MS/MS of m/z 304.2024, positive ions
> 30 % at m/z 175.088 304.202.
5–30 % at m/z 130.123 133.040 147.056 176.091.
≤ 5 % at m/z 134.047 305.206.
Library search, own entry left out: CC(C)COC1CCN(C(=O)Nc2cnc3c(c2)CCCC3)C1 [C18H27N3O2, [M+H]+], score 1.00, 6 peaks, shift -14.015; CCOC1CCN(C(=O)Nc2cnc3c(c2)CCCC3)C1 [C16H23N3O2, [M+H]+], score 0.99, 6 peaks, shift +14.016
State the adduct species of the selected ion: [M+H]+
Neutral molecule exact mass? 303.1947
What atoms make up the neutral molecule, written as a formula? C17H25N3O2
What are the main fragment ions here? 175.088 C10H11N2O+; 147.056 C8H7N2O+; 133.040 C7H5N2O+; 130.123 C7H16NO+
Total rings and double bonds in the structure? 7
Substructure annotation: alcohol, urea, pyridine
Structure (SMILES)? OCC1CCCN(C(=O)Nc2cnc3c(c2)CCCC3)CC1
Proposed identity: 4-(hydroxymethyl)-N-(5,6,7,8-tetrahydroquinolin-3-yl)azepane-1-carboxamide
MS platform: Bruker timsTOF Pro 2
Energy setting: 20/40/60 eV combined
Collision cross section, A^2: 181.1
